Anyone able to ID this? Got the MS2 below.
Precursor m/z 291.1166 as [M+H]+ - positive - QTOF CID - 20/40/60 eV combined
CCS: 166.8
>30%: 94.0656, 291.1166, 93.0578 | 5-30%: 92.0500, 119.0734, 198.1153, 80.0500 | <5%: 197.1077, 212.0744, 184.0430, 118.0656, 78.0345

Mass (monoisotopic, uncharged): 290.1089. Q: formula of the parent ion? C15H19N2O2S+. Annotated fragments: 94.0656 C6H8N+, 93.0578 C6H7N+, 92.0500 C6H6N+. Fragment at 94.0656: C6H8N+. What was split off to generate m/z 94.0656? C9H11NO2S. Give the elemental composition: C15H18N2O2S. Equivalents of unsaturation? 8. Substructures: aniline nitrogen; benzene ring; pyridine. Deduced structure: CCS(=O)(=O)c1ccc(N(C)Cc2cccnc2)cc1.
